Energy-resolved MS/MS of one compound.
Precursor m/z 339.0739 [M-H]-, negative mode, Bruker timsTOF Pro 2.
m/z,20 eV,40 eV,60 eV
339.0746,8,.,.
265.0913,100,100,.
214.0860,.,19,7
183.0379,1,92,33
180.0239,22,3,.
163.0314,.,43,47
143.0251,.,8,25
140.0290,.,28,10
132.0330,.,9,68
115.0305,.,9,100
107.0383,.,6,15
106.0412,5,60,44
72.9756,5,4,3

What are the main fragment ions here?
180.0239 C7H6N3OS-, 140.0290 C5H6N3S-, 106.0412 C5H4N3-
What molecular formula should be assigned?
C14H14F2N4O2S
Write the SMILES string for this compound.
Cc1cc(N)nc(SCC(=O)Nc2ccc(OC(F)F)cc2)n1
